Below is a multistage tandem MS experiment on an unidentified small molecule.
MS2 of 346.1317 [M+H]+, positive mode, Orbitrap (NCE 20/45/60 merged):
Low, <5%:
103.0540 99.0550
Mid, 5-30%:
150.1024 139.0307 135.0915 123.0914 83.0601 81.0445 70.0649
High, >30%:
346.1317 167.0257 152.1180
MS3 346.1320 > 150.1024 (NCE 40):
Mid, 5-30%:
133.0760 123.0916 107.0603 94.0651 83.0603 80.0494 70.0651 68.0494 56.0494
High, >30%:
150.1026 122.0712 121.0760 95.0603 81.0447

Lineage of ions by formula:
C18H21ClN3O2+ -(C10H9ClO2)-> C8H12N3+
Write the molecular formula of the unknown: C18H20ClN3O2
Predicted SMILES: c12cc(Cl)cc(CC(=O)N3CCCC(c4ccn[nH]4)C3)c1OCC2
